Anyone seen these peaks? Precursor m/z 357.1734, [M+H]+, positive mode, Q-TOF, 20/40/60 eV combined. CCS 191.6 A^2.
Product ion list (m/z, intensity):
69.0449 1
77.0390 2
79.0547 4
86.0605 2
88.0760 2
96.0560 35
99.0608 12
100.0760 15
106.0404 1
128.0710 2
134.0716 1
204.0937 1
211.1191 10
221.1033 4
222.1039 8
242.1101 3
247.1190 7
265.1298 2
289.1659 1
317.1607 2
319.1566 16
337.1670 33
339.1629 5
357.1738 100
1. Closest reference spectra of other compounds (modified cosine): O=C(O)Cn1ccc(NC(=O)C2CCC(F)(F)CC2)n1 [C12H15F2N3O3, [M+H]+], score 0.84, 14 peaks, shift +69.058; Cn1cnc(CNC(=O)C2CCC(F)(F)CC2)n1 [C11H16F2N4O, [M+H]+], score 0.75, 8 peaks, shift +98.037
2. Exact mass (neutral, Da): 356.1660
3. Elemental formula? C16H22F2N4O3
4. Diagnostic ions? 100.0760 = methylene-morpholinium
5. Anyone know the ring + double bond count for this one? 7
6. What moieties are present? amide; morpholine; pyrazole
7. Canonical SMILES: O=C(Nc1ccn(CC(=O)N2CCOCC2)n1)C1CCC(F)(F)CC1
